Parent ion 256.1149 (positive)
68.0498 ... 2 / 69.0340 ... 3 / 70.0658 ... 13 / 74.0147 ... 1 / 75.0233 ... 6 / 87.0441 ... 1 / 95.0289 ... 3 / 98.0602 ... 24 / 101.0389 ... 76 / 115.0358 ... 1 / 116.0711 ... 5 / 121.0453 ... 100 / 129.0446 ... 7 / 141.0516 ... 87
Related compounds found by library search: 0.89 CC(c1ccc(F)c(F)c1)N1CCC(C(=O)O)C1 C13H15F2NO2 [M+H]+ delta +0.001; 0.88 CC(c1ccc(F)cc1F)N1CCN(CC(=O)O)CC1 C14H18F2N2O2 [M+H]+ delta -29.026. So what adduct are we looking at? [M+H]+. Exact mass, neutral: 255.1071. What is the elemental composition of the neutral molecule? C13H15F2NO2. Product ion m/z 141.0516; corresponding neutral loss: C5H9NO2. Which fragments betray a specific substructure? 70.0658 = pyrrolinium (proline/pyrrolidine immonium). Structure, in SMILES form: CC(c1cc(F)ccc1F)N1CCC(C(=O)O)C1. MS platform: Bruker timsTOF Pro 2. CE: 40 eV. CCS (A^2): 152.3.
